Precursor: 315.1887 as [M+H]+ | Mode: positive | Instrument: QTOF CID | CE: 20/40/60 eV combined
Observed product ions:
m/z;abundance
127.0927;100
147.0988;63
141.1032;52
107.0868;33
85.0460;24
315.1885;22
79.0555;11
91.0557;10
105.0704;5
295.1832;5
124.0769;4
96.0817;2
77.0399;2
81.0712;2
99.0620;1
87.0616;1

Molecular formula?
C16H24F2N2O2
Which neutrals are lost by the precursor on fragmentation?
FH (hydrogen fluoride) to 295.1832
Identify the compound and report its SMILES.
CCC1(C(=O)N2CCCC3C(=O)NCC32)CCC(F)(F)CC1
Chemical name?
(4aR,7aS)-1-(1-ethyl-4,4-difluorocyclohexanecarbonyl)-octahydro-1H-pyrrolo[3,4-b]pyridin-5-one
